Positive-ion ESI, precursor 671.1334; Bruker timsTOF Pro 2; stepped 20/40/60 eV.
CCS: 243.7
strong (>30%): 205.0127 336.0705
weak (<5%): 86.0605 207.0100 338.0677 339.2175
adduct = [2M+H]+
neutral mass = 335.0628
formula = C16H14FNO4S
fragments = 336.0705 C16H15FNO4S+
smiles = O=C(O)C1COCCN1C(=O)c1ccc(-c2ccccc2F)s1
name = 4-[5-(2-fluorophenyl)thiophene-2-carbonyl]morpholine-3-carboxylic acid
